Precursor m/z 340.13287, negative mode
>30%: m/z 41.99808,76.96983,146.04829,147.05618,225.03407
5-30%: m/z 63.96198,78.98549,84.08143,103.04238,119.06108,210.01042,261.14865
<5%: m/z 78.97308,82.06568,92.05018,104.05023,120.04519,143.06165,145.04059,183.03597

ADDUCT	[M-H]-
FORMULA	C15H23N3O4S
FRAGMENTS	225.03407 C9H9N2O3S-, 147.05618 C8H7N2O-, 146.04829 C8H6N2O-, 76.96983 CHO2S-, 41.99808 CNO-
RDBE	6
GROUPS	aniline nitrogen; sulfonamide; urea; benzene ring
SMILES	CC1CN(C(=O)NCc2cccc(NS(C)(=O)=O)c2)CCCO1
NAME	N-[(3-methanesulfonamidophenyl)methyl]-2-methyl-1,4-oxazepane-4-carboxamide
INSTRUMENT	Orbitrap ID-X
COLLISION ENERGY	NCE 60%
